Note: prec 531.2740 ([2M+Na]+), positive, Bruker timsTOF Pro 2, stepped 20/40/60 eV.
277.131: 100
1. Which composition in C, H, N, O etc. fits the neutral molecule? C16H18N2O
2. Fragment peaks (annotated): 277.131 C16H18N2NaO+
3. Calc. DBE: 9
